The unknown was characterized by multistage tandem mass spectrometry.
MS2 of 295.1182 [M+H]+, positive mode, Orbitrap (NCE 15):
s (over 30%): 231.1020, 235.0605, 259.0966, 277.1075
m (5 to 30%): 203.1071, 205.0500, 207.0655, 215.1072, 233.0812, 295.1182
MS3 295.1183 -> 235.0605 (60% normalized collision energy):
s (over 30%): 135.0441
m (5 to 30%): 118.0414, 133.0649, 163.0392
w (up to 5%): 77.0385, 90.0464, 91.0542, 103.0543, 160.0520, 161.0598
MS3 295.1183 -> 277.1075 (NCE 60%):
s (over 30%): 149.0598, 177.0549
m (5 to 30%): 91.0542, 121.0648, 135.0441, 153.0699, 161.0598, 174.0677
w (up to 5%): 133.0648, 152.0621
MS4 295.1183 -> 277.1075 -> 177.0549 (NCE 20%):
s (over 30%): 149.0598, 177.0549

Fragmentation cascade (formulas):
C15H19O6+ -(C3H8O)-> C12H11O5+
C15H19O6+ -(H2O)-> C15H17O5+ -(C5H8O2)-> C10H9O3+
FORMULA	C15H18O6
NAME	3-(2,4-dihydroxypentyl)-8-hydroxy-6-methoxyisochromen-1-one
SMILES	COc1cc(O)c2c(=O)oc(CC(O)CC(C)O)cc2c1
